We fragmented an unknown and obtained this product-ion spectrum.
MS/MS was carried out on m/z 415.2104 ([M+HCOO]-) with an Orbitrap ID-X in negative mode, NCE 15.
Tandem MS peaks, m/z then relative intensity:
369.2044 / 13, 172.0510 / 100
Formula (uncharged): C19H26N6O2
In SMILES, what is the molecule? CCN1CCN(C2CCN(C(=O)Nc3ccc(C)c4cn[nH]c34)CC2)C1=O
